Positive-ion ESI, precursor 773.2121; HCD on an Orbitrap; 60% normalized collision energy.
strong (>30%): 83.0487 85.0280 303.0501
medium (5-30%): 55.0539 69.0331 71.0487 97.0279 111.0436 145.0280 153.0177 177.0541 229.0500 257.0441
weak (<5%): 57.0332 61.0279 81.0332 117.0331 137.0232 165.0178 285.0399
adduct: [M+H]+
formula: C33H40O21
groups: phenol, alcohol, glycoside, benzene ring
smiles: C1(O)C(O)C(Oc2c(-c3ccc(O)c(O)c3)oc3cc(OC4OC(CO)C(O)C(O)C4O)cc(O)c3c2=O)OC(C)C1OC1OC(CO)C(O)C(O)C1O
